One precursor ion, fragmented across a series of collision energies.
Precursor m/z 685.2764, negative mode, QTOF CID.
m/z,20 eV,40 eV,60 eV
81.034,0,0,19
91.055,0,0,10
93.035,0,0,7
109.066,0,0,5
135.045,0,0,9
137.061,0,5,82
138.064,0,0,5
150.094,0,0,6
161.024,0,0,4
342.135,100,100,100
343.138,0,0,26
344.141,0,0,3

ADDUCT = [2M-H]-
FRAGMENTS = 342.135 C19H20NO5-, 137.061 C8H9O2-, 81.034 C5H5O-
FORMULA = C19H21NO5
SMILES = C1COCC(c2ccc(CC)o2)N1C(=O)Cc1cccc(C(=O)O)c1
NAME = 3-{2-[3-(5-ethylfuran-2-yl)morpholin-4-yl]-2-oxoethyl}benzoic acid
